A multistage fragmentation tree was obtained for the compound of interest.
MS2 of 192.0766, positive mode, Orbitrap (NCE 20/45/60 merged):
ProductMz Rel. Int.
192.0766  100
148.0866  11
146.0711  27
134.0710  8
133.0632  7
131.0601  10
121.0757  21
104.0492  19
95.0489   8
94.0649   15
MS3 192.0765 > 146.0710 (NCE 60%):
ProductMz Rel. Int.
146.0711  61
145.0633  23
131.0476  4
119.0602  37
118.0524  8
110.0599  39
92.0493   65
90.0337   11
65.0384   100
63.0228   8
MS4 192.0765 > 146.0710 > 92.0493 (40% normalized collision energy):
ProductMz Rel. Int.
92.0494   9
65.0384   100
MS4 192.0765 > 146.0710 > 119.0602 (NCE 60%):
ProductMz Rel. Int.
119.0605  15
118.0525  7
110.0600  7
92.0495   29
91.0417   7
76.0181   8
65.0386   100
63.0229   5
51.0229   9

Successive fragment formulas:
C9H10N3O2+ -(CH2O2)-> C8H8N3+ -(C2H2N2)-> C6H6N+
C9H10N3O2+ -(CH2O2)-> C8H8N3+ -(CHN)-> C7H7N2+
ADDUCT	[M+H]+
FORMULA	C9H9N3O2
SMILES	Cc1cnc2nn(CC(=O)O)cc2c1
